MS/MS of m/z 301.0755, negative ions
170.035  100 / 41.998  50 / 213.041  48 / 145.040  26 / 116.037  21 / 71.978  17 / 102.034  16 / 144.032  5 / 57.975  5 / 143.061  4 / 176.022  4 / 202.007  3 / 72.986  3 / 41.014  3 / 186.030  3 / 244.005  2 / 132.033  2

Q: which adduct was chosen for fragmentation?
[M-H]-
Write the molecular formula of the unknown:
C14H14N4O2S
What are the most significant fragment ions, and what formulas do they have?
213.041 C10H5N4O2-; 41.998 CNO-
Inferred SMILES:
CCCCSc1nc(=O)c2nc3ccccc3c(=O)n2[nH]1
Instrument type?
Orbitrap ID-X
Which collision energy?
NCE 60
